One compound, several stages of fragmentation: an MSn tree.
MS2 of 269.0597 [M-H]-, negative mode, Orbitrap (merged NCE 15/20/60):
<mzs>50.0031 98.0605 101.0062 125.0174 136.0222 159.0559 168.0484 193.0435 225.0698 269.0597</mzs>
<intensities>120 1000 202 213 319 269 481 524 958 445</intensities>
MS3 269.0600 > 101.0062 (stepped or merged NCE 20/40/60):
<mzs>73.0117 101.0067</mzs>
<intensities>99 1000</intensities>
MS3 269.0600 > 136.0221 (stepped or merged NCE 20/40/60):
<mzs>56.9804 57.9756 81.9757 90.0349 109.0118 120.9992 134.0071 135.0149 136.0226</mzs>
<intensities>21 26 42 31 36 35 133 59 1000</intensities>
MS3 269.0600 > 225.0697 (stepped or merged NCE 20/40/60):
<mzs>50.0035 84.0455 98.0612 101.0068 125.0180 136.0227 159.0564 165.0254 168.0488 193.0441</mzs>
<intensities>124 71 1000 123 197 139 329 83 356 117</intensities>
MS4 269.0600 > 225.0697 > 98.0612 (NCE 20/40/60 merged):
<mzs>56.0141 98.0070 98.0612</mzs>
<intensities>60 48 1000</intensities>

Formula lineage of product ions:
C11H13N2O4S- -(CO2)-> C10H13N2O2S- -(C5H5NOS)-> C5H8NO-
{"formula": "C11H14N2O4S", "smiles": "c1snc(OC)c1CN(C)C(=O)C1(C(=O)O)CC1"}
